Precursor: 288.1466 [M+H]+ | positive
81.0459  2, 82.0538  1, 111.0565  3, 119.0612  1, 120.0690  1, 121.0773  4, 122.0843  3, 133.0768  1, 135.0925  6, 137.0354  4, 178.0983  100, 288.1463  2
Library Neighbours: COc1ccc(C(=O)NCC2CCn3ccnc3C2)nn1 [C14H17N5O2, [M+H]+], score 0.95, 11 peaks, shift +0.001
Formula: C14H17N5O2
Name: N-({5H,6H,7H,8H-imidazo[1,2-a]pyridin-6-yl}methyl)-6-methoxypyridazine-3-carboxamide
Smiles: COc1ccc(C(=O)NCC2CCc3nccn3C2)nn1
Instrument: Bruker timsTOF Pro 2
Collision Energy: 40 eV
